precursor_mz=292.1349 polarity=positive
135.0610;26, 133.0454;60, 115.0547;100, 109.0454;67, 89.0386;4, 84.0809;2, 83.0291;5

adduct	[M+H]+
candidate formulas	C7H20F2N5O3P (+1.5 ppm), C16H18FNO3 (+1.9 ppm), C13H23Cl2N3 (+2.5 ppm), C11H18F5NO2 (+6.4 ppm), C14H15F2N5 (-6.6 ppm); 22 CHNOPSFCl formulas within 10 ppm
formula	C16H18FNO3
rdbe	8
smiles	O=C(O)C1CCCN(C(=O)C2(c3ccccc3F)CC2)C1
instrument	Bruker timsTOF Pro 2
collision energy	60 eV
ccs	160.5
